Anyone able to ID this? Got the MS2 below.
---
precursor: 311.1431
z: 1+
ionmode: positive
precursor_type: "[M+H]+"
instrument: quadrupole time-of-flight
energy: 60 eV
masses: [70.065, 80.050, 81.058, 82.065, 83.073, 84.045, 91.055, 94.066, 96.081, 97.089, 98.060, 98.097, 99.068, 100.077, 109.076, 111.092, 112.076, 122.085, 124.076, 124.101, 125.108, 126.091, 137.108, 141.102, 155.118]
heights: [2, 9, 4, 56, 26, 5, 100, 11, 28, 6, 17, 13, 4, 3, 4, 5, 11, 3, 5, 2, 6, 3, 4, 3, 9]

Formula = C15H22N2O3S
Smiles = Cc1ccccc1S(=O)(=O)N1CCOC2CCN(C)CC21
